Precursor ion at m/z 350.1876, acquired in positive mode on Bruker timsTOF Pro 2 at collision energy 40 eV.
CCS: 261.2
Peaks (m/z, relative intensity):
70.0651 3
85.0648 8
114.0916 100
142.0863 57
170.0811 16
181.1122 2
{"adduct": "[M+H]+", "neutral_mass": "349.1802", "precursor_ion": "C18H25FN3O3+", "fragments": "170.0811 C8H12NO3+; 142.0863 C7H12NO2+; 114.0916 C6H12NO+; 85.0648 C5H9O+", "formula": "C18H24FN3O3", "rdbe": "8", "groups": "amide, lactam, alcohol, aniline nitrogen, benzene ring, piperazine, aryl fluoride", "smiles": "O=C(CN1CCCCC(O)C1=O)N1CCN(c2ccc(F)cc2)CC1"}
